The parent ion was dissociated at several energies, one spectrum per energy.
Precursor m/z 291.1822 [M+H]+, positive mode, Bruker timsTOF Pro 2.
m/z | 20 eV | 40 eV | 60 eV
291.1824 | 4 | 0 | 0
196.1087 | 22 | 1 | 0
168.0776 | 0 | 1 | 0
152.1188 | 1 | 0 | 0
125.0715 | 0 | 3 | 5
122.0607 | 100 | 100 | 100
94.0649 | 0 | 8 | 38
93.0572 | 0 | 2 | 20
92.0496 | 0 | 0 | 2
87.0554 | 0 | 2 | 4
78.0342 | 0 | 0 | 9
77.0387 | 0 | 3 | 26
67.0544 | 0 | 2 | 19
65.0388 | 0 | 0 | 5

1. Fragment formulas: 196.1087 C9H14N3O2+; 122.0607 C7H8NO+; 94.0649 C6H8N+; 93.0572 C6H7N+; 77.0387 C6H5+; 67.0544 C5H7+
2. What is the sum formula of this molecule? C15H22N4O2
3. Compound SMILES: O=C(c1c(C)ccn1C)N1CCC(N2CCNC2=O)CC1
